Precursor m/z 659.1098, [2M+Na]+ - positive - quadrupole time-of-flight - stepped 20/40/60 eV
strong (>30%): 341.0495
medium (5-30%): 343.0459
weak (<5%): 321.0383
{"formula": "C11H12F2N4O3S"}
